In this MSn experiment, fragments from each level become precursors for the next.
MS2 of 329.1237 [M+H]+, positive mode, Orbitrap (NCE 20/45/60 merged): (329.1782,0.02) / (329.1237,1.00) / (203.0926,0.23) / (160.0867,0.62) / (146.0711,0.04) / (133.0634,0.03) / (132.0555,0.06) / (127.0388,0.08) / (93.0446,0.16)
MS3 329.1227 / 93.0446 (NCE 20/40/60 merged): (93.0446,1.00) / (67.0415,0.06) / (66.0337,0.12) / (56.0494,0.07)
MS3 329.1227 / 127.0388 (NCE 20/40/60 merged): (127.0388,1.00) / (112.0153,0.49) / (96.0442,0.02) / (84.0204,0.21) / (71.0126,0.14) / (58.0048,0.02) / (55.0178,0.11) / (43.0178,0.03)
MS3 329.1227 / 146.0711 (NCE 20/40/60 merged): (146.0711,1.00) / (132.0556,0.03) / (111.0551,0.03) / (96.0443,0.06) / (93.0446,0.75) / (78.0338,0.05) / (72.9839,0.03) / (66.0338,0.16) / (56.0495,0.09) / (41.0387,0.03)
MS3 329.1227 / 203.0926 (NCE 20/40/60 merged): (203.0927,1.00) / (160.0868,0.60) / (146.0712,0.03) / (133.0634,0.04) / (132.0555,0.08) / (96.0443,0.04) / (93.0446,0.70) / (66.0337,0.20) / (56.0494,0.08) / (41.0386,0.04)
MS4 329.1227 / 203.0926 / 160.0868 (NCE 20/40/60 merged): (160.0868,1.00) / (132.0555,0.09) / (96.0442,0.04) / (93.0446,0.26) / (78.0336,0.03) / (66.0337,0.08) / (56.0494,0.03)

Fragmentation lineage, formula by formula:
C16H17N4O4+, minus C10H10N4O gives C6H7O3+
C16H17N4O4+, minus C8H9NO4 gives C8H8N3+
C16H17N4O4+, minus C6H6O3 gives C10H11N4O+, minus CHNO gives C9H10N3+
{"formula": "C16H16N4O4", "smiles": "COc1coc(C(=O)NCCCc2nnc3ccccn23)cc1=O"}
